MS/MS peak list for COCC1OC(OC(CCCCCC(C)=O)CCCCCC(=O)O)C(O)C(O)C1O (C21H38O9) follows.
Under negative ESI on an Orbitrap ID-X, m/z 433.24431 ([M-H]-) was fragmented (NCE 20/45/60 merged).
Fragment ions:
productMz: [433.24138,257.17466,239.16429,73.02915,71.01350,59.01348]
intensity: [100,56,45,7,21,63]
ann: ["C21H37O9-","C14H25O4-","C14H23O3-","C3H5O2-","C3H3O2-","C2H3O2-"]
